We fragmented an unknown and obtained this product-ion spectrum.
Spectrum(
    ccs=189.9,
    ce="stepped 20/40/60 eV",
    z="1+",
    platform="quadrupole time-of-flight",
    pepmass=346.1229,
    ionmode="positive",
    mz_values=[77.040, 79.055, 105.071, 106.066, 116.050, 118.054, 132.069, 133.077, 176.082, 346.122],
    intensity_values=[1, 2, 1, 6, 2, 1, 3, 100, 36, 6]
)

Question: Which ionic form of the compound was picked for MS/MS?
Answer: [M+H]+
Question: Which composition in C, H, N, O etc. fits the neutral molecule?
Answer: C17H19N3O3S
Question: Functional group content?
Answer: aniline nitrogen; sulfonamide; urea; benzene ring
Question: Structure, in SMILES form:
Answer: C1Cc2cc(NS(=O)(=O)c3cc(C)ccc3C)ccc2N1C(N)=O
